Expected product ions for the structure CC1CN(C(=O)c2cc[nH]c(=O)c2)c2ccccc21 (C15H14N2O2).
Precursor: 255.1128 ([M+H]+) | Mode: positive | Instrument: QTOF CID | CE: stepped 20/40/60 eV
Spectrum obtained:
77.026=0.12 [C5H3N+] 91.054=0.06 [C7H7+] 94.029=0.09 [C5H4NO+] 95.037=0.52 [C5H5NO+] 117.058=0.05 [C8H7N+] 118.065=0.26 [C8H8N+] 122.024=0.16 [C6H4NO2+] 132.081=0.06 [C9H10N+] 133.089=0.08 [C9H11N+] 160.076=0.04 [C10H10NO+] 237.103=0.03 [C15H13N2O+] 255.113=1.00 [C15H15N2O2+]
CCS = 164.2
